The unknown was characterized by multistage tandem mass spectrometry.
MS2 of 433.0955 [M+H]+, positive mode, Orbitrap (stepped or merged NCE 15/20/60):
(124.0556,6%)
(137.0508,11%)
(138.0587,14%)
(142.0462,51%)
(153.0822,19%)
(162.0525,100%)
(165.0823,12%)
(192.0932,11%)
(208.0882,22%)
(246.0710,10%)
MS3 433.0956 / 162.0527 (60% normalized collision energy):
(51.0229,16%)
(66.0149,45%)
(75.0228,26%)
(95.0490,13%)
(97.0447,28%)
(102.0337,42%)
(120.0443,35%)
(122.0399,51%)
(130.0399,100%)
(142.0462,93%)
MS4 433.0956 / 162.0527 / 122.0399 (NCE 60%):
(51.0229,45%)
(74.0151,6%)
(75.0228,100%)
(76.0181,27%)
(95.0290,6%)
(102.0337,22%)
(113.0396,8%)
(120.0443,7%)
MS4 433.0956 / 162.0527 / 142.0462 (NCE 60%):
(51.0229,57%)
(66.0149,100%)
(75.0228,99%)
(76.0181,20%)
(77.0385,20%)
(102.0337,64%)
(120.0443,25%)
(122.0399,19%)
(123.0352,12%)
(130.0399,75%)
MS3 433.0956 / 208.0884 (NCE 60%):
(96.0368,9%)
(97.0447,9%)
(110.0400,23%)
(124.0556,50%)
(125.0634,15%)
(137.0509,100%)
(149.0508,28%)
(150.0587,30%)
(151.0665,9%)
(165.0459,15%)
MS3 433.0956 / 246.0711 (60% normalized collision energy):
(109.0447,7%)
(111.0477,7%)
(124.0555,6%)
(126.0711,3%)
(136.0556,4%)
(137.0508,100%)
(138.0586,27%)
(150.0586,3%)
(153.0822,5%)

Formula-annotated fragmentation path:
C17H17F4N4O3S+, minus C10H10FN3O3S gives C7H7F3N+, minus F2H2 gives C7H5FN+
C17H17F4N4O3S+, minus C10H10FN3O3S gives C7H7F3N+, minus FH gives C7H6F2N+
C17H17F4N4O3S+, minus C7H6F3NO2S gives C10H11FN3O+
Molecular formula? C17H16F4N4O3S. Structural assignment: CN1c2ccc(F)cc2N(CCNC(=O)Nc2ccccc2C(F)(F)F)S1(=O)=O.
